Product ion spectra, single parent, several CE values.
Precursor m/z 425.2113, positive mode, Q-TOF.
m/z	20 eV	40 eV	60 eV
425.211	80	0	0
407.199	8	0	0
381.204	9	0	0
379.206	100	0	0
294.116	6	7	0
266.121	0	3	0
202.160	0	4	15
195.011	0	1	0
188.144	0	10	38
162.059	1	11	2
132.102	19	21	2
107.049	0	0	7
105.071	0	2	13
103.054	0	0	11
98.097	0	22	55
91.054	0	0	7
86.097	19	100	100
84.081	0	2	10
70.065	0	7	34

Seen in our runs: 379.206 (C20H31N2O3S+) tops the low-energy scan, 86.097 (C5H12N+) tops the high-energy scan.
Q: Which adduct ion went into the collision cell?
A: [M+H]+
Q: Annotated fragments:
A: 379.206 C20H31N2O3S+; 202.160 C14H20N+; 188.144 C13H18N+; 162.059 C6H12NO2S+; 132.102 C6H14NO2+; 105.071 C8H9+; 103.054 C8H7+; 98.097 C6H12N+
Q: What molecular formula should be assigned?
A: C21H32N2O5S
Q: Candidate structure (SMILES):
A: CC(C)CC(NC(=O)CCc1ccc(S(=O)(=O)N2CCCCCC2)cc1)C(=O)O
